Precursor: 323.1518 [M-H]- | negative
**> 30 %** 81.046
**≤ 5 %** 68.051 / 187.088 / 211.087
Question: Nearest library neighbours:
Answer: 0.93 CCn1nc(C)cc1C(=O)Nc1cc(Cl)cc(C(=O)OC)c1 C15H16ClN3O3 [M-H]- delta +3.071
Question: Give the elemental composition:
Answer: C18H20N4O2
Question: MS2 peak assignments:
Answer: 211.087 C13H11N2O-; 81.046 C4H5N2-; 68.051 C4H6N-
Question: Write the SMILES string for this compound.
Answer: CCn1nc(C)cc1C(=O)Nc1ccc(-c2nc(C)c(C)o2)cc1
Question: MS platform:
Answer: Bruker timsTOF Pro 2
Question: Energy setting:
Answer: 40 eV
Question: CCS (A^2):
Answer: 190.8
